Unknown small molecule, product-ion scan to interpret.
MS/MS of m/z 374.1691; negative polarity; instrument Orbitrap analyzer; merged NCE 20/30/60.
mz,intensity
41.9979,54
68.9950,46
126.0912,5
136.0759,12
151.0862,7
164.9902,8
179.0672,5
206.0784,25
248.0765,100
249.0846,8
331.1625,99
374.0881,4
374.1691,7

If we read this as [M-H]-, the neutral should be 374.1691 + 1.0073 = 375.1764 Da.
Against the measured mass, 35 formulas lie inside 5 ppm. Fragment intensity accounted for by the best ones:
C12H25ClF3N7O +0.7 ppm, 91%
C17H24F3N3O3 -1.6 ppm, 100%
C10H24F3N9OS -3.4 ppm, 97%
m/z 164.9902 -> C4F3N2O2- (from C17H24F3N3O3); no match within C10H24F3N9OS.
Fragments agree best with C17H24F3N3O3, which has 6 rings plus double bonds and a -1.6 ppm error.
Given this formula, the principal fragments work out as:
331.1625 C16H22F3N2O2-, loss of isocyanic acid (CHNO)
164.9902 C4F3N2O2-, loss of C13H23NO
136.0759 C8H10NO-, loss of C9H13F3N2O2
68.9950 CF3-, loss of C16H23N3O3
41.9979 CNO-, loss of C16H23F3N2O2; cyanate
Can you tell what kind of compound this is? Carboxylic acids and derivatives / Amino acids, peptides, and analogues
Correct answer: O=C(NC1(C(F)(F)F)NC(=O)N(C2CCCCC2)C1=O)C1CCCCC1 with formula C17H24F3N3O3
